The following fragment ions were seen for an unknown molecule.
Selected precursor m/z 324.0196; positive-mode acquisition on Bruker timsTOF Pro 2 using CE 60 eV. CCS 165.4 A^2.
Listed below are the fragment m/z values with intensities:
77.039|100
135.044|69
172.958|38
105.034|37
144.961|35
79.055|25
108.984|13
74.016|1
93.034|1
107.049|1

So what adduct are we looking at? [M+H]+
Write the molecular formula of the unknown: C15H11Cl2NO3
What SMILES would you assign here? O=C(NCc1cccc2c1OCO2)c1c(Cl)cccc1Cl
